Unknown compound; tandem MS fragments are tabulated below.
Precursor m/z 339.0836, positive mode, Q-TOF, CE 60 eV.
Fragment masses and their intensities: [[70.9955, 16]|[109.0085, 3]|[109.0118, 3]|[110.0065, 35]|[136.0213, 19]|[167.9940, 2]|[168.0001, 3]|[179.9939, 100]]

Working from [M+H]+: M = 339.0836 - 1.0073 = 338.0763 Da.
Accurate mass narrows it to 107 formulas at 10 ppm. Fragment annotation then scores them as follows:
C15H18N2O3S2 +1.3 ppm, 100%
C15H16ClFN4S -1.5 ppm, 99%
C11H14F3N4O3P +2.3 ppm, 98%
C10H13F3N6O2S -2.8 ppm, 100%
C10H10F4N6O3 +3.8 ppm, 100%
Fragment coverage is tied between C15H18N2O3S2 and C10H10F4N6O3; the assignment is C15H18N2O3S2 (+1.3 ppm, RDBE 8).
Annotated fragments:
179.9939 C8H6NS2+, loss of C7H13NO3
136.0213 C7H6NS+, loss of C8H13NO3S
110.0065 C5H4NS+, loss of C10H15NO3S
Answer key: methyl (6R)-6-methyl-4-{[2-(thiophen-2-yl)-1,3-thiazol-5-yl]methyl}morpholine-2-carboxylate (C15H18N2O3S2); SMILES COC(=O)C1CN(Cc2cnc(-c3cccs3)s2)CC(C)O1
